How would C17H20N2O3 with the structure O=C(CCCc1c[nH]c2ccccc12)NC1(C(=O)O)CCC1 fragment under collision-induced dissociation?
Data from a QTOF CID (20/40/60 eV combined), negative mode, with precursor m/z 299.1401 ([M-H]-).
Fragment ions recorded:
**+++ (> 30 %)** 299.1396	114.0565
**++ (5–30 %)** 255.1501	227.1183	184.0763	96.0447	86.0240
**+ (≤ 5 %)** 156.0822	142.0660	128.0513	116.0505
CCS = 171.5
